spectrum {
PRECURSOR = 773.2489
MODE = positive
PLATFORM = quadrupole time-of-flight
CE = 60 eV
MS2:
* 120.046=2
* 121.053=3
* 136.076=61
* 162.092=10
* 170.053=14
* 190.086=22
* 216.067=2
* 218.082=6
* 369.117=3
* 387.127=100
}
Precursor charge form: [2M+H]+. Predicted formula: C19H16F2N4O3. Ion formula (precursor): C38H33F4N8O6+. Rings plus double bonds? 13. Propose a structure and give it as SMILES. COc1ccccc1N1CC(c2nc(-c3ccc(C(F)F)nc3)no2)CC1=O.
